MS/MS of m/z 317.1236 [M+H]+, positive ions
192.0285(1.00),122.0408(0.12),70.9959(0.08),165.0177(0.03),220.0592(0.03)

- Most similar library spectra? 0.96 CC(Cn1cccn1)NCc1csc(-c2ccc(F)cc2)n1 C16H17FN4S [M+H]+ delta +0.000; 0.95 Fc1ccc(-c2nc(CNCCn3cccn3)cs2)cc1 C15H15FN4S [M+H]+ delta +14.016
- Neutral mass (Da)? 316.1158
- Best-fit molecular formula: C16H17FN4S
- Any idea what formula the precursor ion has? C16H18FN4S+
- Product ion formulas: 192.0285 C10H7FNS+
- Identify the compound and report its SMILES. CC(Cn1cccn1)NCc1csc(-c2ccccc2F)n1
- Proposed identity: {[2-(2-fluorophenyl)-1,3-thiazol-4-yl]methyl}[1-(1H-pyrazol-1-yl)propan-2-yl]amine
- Instrument: Bruker timsTOF Pro 2
- Which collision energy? 40 eV
- CCS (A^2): 172.8
